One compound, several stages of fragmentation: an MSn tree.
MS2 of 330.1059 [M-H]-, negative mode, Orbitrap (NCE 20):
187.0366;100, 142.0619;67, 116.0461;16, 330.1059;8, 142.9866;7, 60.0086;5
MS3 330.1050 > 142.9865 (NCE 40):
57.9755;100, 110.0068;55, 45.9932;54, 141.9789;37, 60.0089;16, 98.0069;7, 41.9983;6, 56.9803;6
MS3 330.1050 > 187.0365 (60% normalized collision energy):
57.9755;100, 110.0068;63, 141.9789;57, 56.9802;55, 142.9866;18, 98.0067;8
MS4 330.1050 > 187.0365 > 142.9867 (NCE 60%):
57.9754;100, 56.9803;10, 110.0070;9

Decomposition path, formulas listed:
C12H20N5O2S2- -(C7H15N4O2)-> C5H5NS2-
C12H20N5O2S2- -(C5H9N3O2)-> C7H11N2S2- -(C2H6N)-> C5H5NS2-
- Formula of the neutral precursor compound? C12H21N5O2S2
- Structure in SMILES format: CNC(=C[N+](=O)[O-])NCCSCc1csc(CN(C)C)n1
- Can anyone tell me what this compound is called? Axid Ar
